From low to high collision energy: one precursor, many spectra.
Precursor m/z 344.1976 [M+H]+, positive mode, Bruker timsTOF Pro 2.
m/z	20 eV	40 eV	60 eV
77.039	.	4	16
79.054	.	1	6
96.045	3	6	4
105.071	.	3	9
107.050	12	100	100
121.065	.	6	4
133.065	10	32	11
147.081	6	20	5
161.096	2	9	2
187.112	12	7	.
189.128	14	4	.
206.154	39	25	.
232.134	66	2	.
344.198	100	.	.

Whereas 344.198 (C19H26N3O3+) is the most intense fragment under gentle conditions, 107.050 (C7H7O+) prevails under harsh ones.
FORMULA: C19H25N3O3
SMILES: Cc1cc(CNC(=O)N2CCC(CCc3ccc(O)cc3)CC2)on1
